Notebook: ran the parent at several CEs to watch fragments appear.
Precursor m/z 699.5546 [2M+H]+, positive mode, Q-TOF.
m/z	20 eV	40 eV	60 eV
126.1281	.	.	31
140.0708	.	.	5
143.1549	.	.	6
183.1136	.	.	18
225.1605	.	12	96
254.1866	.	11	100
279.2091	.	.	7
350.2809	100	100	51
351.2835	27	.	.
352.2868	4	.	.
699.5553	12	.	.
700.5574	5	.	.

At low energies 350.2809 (C20H36N3O2+) dominates the spectrum; 254.1866 (C13H24N3O2+) does so at high energies.
1. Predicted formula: C20H35N3O2
2. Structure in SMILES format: C1CCCCCC1N1CC(C(=O)N2CCCN(C)CC2CC)CC1=O
